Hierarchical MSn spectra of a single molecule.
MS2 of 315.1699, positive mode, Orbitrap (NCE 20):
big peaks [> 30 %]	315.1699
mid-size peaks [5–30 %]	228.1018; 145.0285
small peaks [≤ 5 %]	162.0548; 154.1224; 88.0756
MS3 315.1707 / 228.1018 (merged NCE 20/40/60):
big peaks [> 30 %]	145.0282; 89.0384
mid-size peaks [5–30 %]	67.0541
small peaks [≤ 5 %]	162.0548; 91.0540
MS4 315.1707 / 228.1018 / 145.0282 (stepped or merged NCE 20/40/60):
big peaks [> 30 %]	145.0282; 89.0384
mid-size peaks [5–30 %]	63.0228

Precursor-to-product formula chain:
C18H23N2O3+, minus C4H9NO gives C14H14NO2+, minus C5H9N gives C9H5O2+
Question: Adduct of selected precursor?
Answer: [M+H]+
Question: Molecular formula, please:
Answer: C18H22N2O3
Question: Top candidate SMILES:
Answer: O=C(NCC1(N2CCOCC2)CCC1)c1cc2ccccc2o1
